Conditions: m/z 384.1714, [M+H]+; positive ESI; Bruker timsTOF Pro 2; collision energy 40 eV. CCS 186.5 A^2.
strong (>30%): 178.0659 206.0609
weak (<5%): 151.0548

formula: C24H21N3O2
fragments: 206.0609 C14H8NO+; 178.0659 C13H8N+; 151.0548 C12H7+
smiles: CCC(=O)Nc1ccc(NC(=O)c2ccccc2-c2ccccc2C#N)cc1C
